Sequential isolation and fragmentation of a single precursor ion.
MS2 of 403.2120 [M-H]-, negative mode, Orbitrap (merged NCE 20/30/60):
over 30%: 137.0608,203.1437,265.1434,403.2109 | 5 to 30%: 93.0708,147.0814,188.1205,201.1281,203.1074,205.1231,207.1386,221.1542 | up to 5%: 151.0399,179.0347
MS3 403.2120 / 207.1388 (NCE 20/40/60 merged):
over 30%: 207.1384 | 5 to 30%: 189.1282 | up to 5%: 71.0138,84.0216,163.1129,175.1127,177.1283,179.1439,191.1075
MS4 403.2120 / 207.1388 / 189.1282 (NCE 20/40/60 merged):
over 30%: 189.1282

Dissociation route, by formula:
C23H31O6-, minus C10H12O4 gives C13H19O2-, minus H2O gives C13H17O-
Deduce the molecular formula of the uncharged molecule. C23H32O6
Class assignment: Fatty Acyls / Fatty acid esters
Elucidated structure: OC1(C(=O)O)C(CO)=CC(OC(=O)C=CC=CC=CC)C2C(C)(C)CCCC21C
What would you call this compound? Ustusoic acid A
